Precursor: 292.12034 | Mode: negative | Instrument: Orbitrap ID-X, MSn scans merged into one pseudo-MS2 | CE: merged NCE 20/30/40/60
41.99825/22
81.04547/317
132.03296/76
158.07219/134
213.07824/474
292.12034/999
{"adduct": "[M-H]-", "formula": "C16H15N5O", "precursor_ion": "C16H14N5O-", "smiles": "Cc1nccn1-c1ccc(CNC(=O)c2cccnc2)cn1"}
